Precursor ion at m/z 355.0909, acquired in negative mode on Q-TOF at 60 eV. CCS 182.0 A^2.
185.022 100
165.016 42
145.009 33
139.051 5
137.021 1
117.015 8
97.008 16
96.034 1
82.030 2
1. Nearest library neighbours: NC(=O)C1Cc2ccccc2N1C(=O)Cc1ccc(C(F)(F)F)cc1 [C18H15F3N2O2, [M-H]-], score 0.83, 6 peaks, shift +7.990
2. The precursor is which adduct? [M-H]-
3. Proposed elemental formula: C16H15F3N2O4
4. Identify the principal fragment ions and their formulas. 185.022 C9H4F3O-; 165.016 C9H3F2O-; 145.009 C9H2FO-; 117.015 C8H2F-; 97.008 C8H-
5. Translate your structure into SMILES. Cn1c(COC(=O)Cc2cccc(C(F)(F)F)c2)cc(=O)n(C)c1=O
6. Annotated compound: (1,3-dimethyl-2,6-dioxo-1,2,3,6-tetrahydropyrimidin-4-yl)methyl 2-[3-(trifluoromethyl)phenyl]acetate
